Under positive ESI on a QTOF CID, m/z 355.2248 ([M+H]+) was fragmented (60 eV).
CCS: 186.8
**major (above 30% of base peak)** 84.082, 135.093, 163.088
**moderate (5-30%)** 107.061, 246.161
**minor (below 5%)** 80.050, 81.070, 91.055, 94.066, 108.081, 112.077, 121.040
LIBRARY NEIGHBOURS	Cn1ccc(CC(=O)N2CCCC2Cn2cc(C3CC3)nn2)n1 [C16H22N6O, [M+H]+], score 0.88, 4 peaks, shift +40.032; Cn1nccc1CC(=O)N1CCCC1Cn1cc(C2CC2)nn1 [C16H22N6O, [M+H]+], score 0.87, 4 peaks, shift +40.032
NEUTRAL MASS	354.2168
FORMULA	C19H26N6O
FRAGMENTS	246.161 C14H20N3O+; 163.088 C9H11N2O+; 135.093 C8H11N2+; 107.061 C6H7N2+; 84.082 C5H10N+
GROUPS	amide; pyrrolidine; pyrazole
SMILES	C1CC(Cn2cc(C3CC3)nn2)N(C(=O)Cc2n[nH]c3c2CCCC3)C1
